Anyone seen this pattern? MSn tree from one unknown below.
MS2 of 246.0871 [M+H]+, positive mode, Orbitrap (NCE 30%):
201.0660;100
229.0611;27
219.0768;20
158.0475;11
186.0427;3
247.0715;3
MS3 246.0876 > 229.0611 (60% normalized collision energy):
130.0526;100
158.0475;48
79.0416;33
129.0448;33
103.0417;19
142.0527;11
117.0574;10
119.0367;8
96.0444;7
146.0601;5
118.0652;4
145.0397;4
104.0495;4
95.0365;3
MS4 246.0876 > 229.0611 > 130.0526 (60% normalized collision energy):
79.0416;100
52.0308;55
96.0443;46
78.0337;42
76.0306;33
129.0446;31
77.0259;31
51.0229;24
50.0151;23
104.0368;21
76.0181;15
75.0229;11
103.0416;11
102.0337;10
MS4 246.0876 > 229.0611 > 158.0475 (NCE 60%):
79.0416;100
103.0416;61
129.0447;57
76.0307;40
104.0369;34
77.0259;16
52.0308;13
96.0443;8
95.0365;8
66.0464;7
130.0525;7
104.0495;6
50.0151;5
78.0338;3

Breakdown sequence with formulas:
C12H12N3O3+ -(H3N)-> C12H9N2O3+ -(C3H3O2)-> C9H6N2O+
1. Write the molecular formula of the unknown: C12H11N3O3
2. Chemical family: Pyridines and derivatives / Bipyridines and oligopyridines
3. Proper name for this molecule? Dipyrimicin B
4. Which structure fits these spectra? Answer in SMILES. Oc1c(OC)cc(C(N)=O)nc1-c1ccccn1
